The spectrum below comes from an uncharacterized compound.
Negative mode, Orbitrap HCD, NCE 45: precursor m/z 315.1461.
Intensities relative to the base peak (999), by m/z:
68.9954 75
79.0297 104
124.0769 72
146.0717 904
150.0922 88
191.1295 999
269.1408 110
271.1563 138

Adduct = [M-H]-
Formula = C16H20N4O3
Smiles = Cc1nn(C)c2ncc(C(=O)N3CCCC(CC(=O)O)C3)cc12
